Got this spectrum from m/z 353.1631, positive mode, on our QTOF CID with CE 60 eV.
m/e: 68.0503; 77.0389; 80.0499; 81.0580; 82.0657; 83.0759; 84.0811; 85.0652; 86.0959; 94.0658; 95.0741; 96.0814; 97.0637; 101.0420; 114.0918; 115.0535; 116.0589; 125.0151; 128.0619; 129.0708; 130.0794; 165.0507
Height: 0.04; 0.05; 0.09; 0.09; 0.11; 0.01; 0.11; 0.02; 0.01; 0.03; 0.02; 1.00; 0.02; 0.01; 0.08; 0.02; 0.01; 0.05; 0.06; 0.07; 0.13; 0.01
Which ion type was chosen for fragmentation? [M+H]+. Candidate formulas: C11H24F4N4O2S (+0.6 ppm), C18H25ClN2O3 (+1.3 ppm), C16H21FN4O4 (+3.2 ppm), C10H22FN8O3P (+6.2 ppm); 56 CHNOPSFCl formulas within 10 ppm. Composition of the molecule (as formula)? C18H25ClN2O3. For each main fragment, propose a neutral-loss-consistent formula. 130.0794 C10H10+, 129.0708 C10H9+, 114.0918 C6H12NO+, 96.0814 C6H10N+, 84.0811 C5H10N+, 82.0657 C5H8N+, 81.0580 C5H7N+, 80.0499 C5H6N+. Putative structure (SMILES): OCC1(OC)CCCN(C(=O)NC2CC(c3cccc(Cl)c3)C2)C1. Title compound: 3-(hydroxymethyl)-3-methoxy-N-[(1r,3r)-3-(3-chlorophenyl)cyclobutyl]piperidine-1-carboxamide.
